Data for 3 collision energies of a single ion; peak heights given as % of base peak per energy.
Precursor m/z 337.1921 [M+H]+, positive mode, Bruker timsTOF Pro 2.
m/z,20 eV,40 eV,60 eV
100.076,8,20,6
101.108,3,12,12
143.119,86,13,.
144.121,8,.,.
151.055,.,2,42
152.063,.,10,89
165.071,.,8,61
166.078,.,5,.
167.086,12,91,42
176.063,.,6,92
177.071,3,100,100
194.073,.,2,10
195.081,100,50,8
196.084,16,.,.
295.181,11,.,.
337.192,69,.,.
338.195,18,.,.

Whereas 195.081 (C14H11O+) is the most intense fragment under gentle conditions, 177.071 (C14H9+) prevails under harsh ones.
{"formula": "C21H24N2O2", "smiles": "CC(=O)N1CCCN(C(=O)C2CC2c2cccc3ccccc23)CC1", "name": "1-{4-[2-(naphthalen-1-yl)cyclopropanecarbonyl]-1,4-diazepan-1-yl}ethan-1-one"}
